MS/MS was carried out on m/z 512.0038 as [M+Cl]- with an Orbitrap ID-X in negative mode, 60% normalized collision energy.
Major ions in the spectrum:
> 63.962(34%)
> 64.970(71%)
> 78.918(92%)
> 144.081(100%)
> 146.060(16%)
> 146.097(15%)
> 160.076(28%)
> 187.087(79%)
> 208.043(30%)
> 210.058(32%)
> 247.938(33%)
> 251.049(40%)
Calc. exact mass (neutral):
477.0358
Molecular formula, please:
C20H20BrN3O4S
What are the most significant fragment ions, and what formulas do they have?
247.938 C7H7BrNO2S-, 210.058 C10H12NO2S-, 208.043 C10H10NO2S-, 187.087 C11H11N2O-, 144.081 C10H10N-, 78.918 Br-, 64.970 HO2S-, 63.962 O2S-
Diagnostic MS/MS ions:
78.918 = bromide
Rings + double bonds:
12
What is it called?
N-[4-(3-{[(4-BROMOPHENYL)METHYL]SULFAMOYL}-4-METHYLPHENYL)-3-METHYL-1,2-OXAZOL-5-YL]ACETAMIDE
In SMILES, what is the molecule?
c1cc(CNS(=O)(=O)c2cc(-c3c(C)noc3NC(C)=O)ccc2C)ccc1Br
